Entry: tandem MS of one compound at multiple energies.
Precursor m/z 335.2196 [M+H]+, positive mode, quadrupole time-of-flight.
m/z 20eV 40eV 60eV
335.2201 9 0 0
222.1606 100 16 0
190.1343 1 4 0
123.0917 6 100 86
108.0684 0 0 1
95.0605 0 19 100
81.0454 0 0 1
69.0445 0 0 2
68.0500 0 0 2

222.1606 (C12H20N3O+) is most intense at low collision energy but is overtaken by 95.0605 (C5H7N2+) at high collision energy.
Question: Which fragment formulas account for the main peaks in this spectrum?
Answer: 222.1606 C12H20N3O+, 123.0917 C7H11N2+, 95.0605 C5H7N2+
Question: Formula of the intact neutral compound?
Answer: C16H26N6O2
Question: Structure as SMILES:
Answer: CCn1cc(CCN2CC(OC)CC2c2n[nH]c(=O)n2CC)cn1
